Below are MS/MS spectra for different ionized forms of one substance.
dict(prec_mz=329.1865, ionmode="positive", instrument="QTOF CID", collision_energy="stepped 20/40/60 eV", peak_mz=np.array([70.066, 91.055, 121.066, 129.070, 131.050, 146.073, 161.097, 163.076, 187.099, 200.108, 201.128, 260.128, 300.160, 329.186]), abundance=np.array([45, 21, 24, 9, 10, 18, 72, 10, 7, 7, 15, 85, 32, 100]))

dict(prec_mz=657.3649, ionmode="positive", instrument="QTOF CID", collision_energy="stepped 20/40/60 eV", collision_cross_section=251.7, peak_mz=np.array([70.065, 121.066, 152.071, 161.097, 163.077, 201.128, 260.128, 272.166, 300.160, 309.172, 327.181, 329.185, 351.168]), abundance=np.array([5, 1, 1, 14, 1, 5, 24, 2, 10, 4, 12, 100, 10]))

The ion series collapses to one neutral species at 328.1792 from 329.1865 as [M+H]+, 328.1788 from 657.3649 as [2M+H]+.
formula	C19H24N2O3
fragments	from the [M+H]+ precursor, 300.160 C18H22NO3+; 260.128 C15H18NO3+; 161.097 C11H13O+; 121.066 C8H9O+; 70.066 C4H8N+
smiles	COc1cccc(C2CCCN2C(=O)C2CC(=O)N(C3CC3)C2)c1
